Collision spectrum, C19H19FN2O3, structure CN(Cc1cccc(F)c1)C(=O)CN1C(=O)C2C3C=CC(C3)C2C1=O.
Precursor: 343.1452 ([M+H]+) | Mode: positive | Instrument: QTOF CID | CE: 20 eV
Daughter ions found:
weak, 0-5%: m/z 176.0707,204.0652,140.0872
medium, 5-30%: m/z 343.1454,109.0453,220.1445
strong, 30-100%: m/z 277.0985
